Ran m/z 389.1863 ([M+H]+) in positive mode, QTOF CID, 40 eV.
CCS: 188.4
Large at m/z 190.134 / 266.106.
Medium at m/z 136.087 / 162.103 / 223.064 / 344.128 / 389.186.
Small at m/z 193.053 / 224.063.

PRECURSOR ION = C19H26ClN6O+
FORMULA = C19H25ClN6O
SMILES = CCc1cc(N2CCCC(Nc3ncc(C(=O)N(C)C)cc3Cl)C2)ncn1
